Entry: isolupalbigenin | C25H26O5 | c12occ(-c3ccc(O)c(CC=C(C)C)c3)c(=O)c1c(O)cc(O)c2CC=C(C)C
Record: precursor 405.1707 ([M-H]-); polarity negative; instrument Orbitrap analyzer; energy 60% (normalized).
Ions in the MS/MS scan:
strong (>30%): 307.060 321.112 349.106 361.106
medium (5-30%): 145.029 201.091 251.070 263.070 265.050 267.065 279.065 293.044 294.052 295.060 305.044 305.117 322.119 350.114 389.138 405.168
